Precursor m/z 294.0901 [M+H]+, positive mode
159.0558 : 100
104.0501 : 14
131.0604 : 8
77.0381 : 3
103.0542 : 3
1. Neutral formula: C13H15N3O3S
2. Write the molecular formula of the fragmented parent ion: C13H16N3O3S+
3. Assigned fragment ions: 159.0558 C9H7N2O+, 131.0604 C8H7N2+, 77.0381 C6H5+
4. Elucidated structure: Cc1ccc2[nH]nc(C(=O)N3CCS(=O)(=O)CC3)c2c1
5. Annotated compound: 4-(5-methyl-1H-indazole-3-carbonyl)-1lambda6-thiomorpholine-1,1-dione
6. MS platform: Bruker timsTOF Pro 2
7. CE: 40 eV
8. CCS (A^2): 167.4
